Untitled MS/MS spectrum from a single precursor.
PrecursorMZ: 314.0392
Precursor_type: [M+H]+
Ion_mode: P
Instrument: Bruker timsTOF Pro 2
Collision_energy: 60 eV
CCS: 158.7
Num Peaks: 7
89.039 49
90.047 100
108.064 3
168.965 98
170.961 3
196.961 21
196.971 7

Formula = C13H16BrNO3
Smiles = Cc1ccc(Br)c(C(=O)N2CC(O)CC2CO)c1
Name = (3R,5S)-1-(2-bromo-5-methylbenzoyl)-5-(hydroxymethyl)pyrrolidin-3-ol
